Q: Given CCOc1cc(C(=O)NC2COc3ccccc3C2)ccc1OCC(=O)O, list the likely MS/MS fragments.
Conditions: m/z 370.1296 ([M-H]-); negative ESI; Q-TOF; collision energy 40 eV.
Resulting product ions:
108.022=3, 109.030=3, 134.025=5, 147.069=4 <C9H9NO->, 148.077=4 <C9H10NO->, 151.027=4, 152.036=4, 176.035=6 <C9H6NO3->, 268.061=4, 282.077=5 <C16H12NO4->, 283.085=100 <C16H13NO4->, 312.124=10 <C18H18NO4->.
CCS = 203.1
